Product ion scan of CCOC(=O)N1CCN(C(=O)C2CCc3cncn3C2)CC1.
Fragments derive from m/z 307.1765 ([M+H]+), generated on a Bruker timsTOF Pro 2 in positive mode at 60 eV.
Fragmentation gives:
70.066 226 C4H8N+
77.039 211
81.046 344 C4H5N2+
94.066 427 C6H8N+
99.092 535 C5H11N2+
104.050 224 C7H6N+
121.077 999 C7H9N2+
235.156 216 C12H19N4O+
CCS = 177.1
